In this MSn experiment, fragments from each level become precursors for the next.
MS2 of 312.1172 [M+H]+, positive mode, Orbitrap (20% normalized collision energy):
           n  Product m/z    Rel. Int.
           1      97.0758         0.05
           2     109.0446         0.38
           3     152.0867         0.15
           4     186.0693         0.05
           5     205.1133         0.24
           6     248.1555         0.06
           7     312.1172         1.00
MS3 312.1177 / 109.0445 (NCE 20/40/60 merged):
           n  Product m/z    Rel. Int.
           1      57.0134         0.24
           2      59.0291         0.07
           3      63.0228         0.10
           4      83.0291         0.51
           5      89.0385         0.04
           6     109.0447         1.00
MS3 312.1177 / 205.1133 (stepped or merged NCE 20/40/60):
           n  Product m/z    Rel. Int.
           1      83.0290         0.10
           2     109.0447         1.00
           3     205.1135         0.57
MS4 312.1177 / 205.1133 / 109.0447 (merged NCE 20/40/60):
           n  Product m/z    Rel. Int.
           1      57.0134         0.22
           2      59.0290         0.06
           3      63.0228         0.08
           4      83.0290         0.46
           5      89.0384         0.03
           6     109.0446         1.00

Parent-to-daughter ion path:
C14H19FN3O2S+, minus C7H13N3O2S gives C7H6F+
{"formula": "C14H18FN3O2S", "smiles": "Cc1cc(C)n(CCNS(=O)(=O)Cc2cccc(F)c2)n1"}
